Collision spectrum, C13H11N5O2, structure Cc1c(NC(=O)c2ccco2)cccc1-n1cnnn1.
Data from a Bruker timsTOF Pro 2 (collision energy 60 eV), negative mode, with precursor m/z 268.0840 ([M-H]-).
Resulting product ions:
# Mass	RelativeIntensity
67.0193	22
115.0320	10
117.0432	9
117.0453	8
120.0454	5
129.0335	6
129.0435	5
130.0440	5
142.0403	19
144.0556	100
145.0395	6
158.0358	47
Ion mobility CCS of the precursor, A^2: 160.7
